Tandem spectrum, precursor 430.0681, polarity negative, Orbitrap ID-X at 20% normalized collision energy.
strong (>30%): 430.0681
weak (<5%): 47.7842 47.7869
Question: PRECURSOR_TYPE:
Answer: [M-H]-
Question: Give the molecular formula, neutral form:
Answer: C20H15F2N3O4S
